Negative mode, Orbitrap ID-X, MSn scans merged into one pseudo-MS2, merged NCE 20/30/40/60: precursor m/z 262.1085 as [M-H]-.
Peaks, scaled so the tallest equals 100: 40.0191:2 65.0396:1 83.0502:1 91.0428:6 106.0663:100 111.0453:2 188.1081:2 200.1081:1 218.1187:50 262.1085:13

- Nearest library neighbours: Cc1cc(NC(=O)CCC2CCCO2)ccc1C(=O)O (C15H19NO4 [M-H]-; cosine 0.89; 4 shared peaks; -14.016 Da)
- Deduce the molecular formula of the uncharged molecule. C14H17NO4
- MS2 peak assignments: 218.1187 C13H16NO2-; 106.0663 C7H8N-; 91.0428 C6H5N-
- Mass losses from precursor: CO2 (carbon dioxide) to 218.1187
- SMILES: Cc1cc(NC(=O)C2CCOCC2)ccc1C(=O)O
